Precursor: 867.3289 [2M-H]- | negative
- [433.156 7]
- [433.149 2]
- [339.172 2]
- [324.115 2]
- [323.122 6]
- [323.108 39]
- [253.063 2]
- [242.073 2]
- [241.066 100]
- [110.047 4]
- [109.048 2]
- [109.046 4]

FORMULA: C22H27FN2O4S
FRAGMENTS: 109.046 C7H6F-
GROUPS: amide, alcohol, sulfonamide, benzene ring, piperidine, aryl fluoride
SMILES: c1ccc(F)c(CC2(O)CCN(C(=O)c3cccc(S(=O)(=O)NC(C)C)c3)CC2)c1
INSTRUMENT: Bruker timsTOF Pro 2
COLLISION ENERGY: 60 eV
CCS: 279.5
